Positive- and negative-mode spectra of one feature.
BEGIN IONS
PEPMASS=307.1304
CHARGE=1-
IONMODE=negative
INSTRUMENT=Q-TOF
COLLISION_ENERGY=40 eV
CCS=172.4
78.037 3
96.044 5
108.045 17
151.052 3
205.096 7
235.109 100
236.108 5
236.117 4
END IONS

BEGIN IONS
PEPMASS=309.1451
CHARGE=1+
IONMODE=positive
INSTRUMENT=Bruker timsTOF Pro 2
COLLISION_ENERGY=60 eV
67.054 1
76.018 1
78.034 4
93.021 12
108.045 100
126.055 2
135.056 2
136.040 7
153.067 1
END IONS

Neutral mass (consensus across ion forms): 308.1377 from 307.1304 as [M-H]-; 308.1378 from 309.1451 as [M+H]+
- Candidate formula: C15H20N2O5
- Annotate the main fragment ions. from the [M-H]- precursor, 236.117 C12H16N2O3-; 235.109 C12H15N2O3-; 108.045 C6H6NO-
- Annotated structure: COc1ccnc(C(=O)N(CCC(=O)O)C2CCOCC2)c1
- Exam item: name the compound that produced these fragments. 3-[1-(4-methoxypyridin-2-yl)-N-(oxan-4-yl)formamido]propanoic acid
